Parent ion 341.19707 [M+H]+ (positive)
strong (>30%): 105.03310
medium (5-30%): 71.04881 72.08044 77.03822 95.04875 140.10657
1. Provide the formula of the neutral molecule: C19H24N4O2
2. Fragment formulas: 140.10657 C8H14NO+, 105.03310 C7H5O+, 95.04875 C6H7O+, 77.03822 C6H5+, 71.04881 C4H7O+
3. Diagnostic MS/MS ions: 105.03310 = benzoyl, 77.03822 = phenyl
4. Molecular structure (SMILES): O=C(Nc1cn[nH]c1C1CCCN(C2CCOC2)C1)c1ccccc1
5. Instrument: Orbitrap ID-X
6. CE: 60% (normalized)
